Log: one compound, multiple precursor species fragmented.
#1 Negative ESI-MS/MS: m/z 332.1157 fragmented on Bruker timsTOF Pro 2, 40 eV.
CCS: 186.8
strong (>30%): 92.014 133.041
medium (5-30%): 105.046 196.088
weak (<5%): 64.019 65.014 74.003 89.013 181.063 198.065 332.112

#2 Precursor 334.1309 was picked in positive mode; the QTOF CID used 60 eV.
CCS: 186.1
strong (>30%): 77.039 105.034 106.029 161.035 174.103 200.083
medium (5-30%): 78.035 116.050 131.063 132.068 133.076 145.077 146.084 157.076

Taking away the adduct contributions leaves 333.1230 from 332.1157 as [M-H]-; 333.1236 from 334.1309 as [M+H]+.
What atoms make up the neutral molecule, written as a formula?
C18H15N5O2
Label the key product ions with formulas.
from the [M-H]- precursor, 198.065 C11H8N3O-, 133.041 C7H5N2O-, 105.046 C6H5N2-
Compound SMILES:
Cn1ccnc1-c1cccc(NC(=O)c2cc(-c3ccco3)[nH]n2)c1
